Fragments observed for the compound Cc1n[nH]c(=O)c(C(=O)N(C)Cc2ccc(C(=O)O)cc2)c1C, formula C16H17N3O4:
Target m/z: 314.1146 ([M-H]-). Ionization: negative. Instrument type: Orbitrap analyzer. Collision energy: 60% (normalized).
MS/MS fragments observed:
41.9981 (18, CNO-), 64.0187 (15), 79.0184 (85), 79.0296 (25, C4H3N2-), 123.0558 (100, C6H7N2O-), 180.0772 (11, C8H10N3O2-), 212.0709 (9), 237.0900 (10)
